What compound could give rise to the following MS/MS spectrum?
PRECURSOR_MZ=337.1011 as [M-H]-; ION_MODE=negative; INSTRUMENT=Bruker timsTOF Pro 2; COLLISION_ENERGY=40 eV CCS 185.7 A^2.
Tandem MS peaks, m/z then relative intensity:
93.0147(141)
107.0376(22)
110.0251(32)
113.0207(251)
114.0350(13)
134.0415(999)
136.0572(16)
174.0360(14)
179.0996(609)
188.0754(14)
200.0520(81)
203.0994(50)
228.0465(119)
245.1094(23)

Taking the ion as [M-H]-, the neutral mass is 337.1011 + 1.0073 = 338.1084 Da.
Taking C16H16F2N2O4 from the 80 candidates at 10 ppm (+1.7 ppm error, RDBE 9).
Top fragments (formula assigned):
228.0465 C13H7FNO2-, loss of C3H8FNO2
134.0415 C8H5FN-, loss of C8H10FNO4
113.0207 C6H3F2-, loss of C10H12N2O4
110.0251 C5H4NO2-, loss of C11H11F2NO2
93.0147 C6H2F-, loss of C10H13FN2O4
Substructures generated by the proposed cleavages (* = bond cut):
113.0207 *c1c(F)cccc1F
110.0251 *NC(=O)c1cc(*)co1
Answer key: 5-{[2-(2,6-difluorophenyl)-2-(dimethylamino)ethyl]carbamoyl}furan-3-carboxylic acid (C16H16F2N2O4); SMILES CN(C)C(CNC(=O)c1cc(C(=O)O)co1)c1c(F)cccc1F
